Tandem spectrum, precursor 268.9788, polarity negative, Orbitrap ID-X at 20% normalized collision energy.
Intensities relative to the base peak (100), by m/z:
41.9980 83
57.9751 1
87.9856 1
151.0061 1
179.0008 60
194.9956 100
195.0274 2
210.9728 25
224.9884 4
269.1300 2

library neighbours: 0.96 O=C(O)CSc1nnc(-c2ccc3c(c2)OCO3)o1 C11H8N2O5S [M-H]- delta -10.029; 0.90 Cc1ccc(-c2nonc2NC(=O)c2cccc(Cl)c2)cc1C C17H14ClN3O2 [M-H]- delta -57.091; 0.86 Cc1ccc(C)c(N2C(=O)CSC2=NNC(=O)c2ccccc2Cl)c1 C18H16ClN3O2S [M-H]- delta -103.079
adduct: [M-H]-
neutral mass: 269.9866
formula: C10H7ClN2O3S
smiles: O=C(O)CSc1nnc(-c2ccc(Cl)cc2)o1
